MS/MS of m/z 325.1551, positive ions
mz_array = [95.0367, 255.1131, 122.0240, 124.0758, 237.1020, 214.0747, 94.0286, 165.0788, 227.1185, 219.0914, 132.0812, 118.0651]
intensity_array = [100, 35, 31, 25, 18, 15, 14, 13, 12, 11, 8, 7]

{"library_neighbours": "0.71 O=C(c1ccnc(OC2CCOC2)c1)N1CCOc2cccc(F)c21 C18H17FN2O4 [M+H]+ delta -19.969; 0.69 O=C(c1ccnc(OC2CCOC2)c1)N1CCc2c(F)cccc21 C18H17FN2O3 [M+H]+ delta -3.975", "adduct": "[M+H]+", "formula": "C19H20N2O3", "fragments": "255.1131 C15H15N2O2+; 237.1020 C15H13N2O+; 214.0747 C12H10N2O2+; 165.0788 C9H11NO2+; 124.0758 C7H10NO+; 122.0240 C6H4NO2+; 95.0367 C5H5NO+; 94.0286 C5H4NO+", "smiles": "C=CCN(C(=O)c1ccnc(OC2CCOC2)c1)c1ccccc1", "name": "2-(oxolan-3-yloxy)-N-phenyl-N-(prop-2-en-1-yl)pyridine-4-carboxamide", "instrument": "Bruker timsTOF Pro 2", "collision_energy": "40 eV", "ccs": "177.9"}
